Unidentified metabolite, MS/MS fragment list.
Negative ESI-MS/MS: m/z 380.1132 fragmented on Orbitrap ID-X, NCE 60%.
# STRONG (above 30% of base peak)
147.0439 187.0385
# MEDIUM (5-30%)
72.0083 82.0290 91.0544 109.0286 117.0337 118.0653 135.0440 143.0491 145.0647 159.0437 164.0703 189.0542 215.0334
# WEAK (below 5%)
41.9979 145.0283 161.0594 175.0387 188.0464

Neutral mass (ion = [M-H]-): 380.1132 + 1.0073 = 381.1205 Da.
Within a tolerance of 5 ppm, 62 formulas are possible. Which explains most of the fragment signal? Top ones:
C16H20ClN5O4 +0.2 ppm, 100%
C15H20N5O5P +0.7 ppm, 100%
C21H19NO6 -2.0 ppm, 100%
C14H16FN7O5 +2.1 ppm, 100%
Fragment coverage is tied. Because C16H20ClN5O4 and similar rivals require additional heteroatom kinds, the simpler C21H19NO6 is chosen (-2.0 ppm; RDBE 13).
Can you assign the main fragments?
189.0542 C11H9O3-, loss of C10H9NO3
187.0385 C11H7O3-, loss of C10H11NO3
164.0703 C9H10NO2-, loss of C12H8O4
147.0439 C9H7O2-, loss of C12H11NO4
135.0440 C8H7O2-, loss of C13H11NO4
82.0290 C4H4NO-, loss of C17H14O5
72.0083 C2H2NO2-, loss of C19H16O4
Cleaved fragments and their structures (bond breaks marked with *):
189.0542 *Cc1c(C)c2ccc(O)cc2oc1=O
187.0385 *Cc1c(C)c2ccc(O)cc2oc1=O
164.0703 *NC(Cc1ccccc1)C(=O)O
147.0439 *C(Cc1ccccc1)C(=O)O
So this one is EiM07-28439, C21H19NO6, with SMILES Cc1c(CC(=O)NC(Cc2ccccc2)C(=O)O)c(=O)oc2cc(O)ccc12.
Q: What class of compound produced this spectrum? Carboxylic acids and derivatives
